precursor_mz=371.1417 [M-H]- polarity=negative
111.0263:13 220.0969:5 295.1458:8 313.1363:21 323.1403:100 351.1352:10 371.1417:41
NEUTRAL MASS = 372.1485
CANDIDATE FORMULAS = C22H25ClO3 (-0.7 ppm), C20H21FN2O4 (+1.2 ppm), C15H30ClFN2OS2 (+4.7 ppm), C12H23ClF6N4 (-6.9 ppm), C16H17FN8O2 (+8.4 ppm); 98 CHNOPSFCl formulas within 10 ppm
FORMULA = C20H21FN2O4
SMILES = O=C(COc1ccccc1F)Nc1cccc(C(=O)N2CCC(O)CC2)c1
INSTRUMENT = Bruker timsTOF Pro 2
COLLISION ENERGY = 20 eV
CCS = 189.7
